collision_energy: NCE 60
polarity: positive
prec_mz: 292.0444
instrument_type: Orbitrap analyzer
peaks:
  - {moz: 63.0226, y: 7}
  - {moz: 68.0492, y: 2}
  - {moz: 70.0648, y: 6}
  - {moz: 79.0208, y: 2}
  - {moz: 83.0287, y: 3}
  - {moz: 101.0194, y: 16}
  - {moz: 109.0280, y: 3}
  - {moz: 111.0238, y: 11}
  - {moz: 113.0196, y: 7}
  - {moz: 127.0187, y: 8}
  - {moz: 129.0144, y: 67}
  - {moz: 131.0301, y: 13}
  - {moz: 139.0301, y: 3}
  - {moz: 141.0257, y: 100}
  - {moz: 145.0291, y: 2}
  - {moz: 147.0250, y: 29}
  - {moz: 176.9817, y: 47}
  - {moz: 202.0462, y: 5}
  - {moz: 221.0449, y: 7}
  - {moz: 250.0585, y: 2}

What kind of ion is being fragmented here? [M+H]+. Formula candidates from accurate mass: C12H4F3N5O (+1.1 ppm), C11H11F2NO4S (-1.9 ppm), C11H15Cl2N3S (+2.6 ppm), C9H14ClN5S2 (-2.7 ppm); 24 CHNOPSFCl formulas within 5 ppm. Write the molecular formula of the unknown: C11H11F2NO4S. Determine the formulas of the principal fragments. 176.9817 C6H3F2O2S+, 113.0196 C6H3F2+, 70.0648 C4H8N+, 63.0226 C5H3+. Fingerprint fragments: 70.0648 = pyrrolinium (proline/pyrrolidine immonium). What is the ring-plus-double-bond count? 6. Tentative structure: O=C(O)C1CCCN1S(=O)(=O)c1c(F)cccc1F.
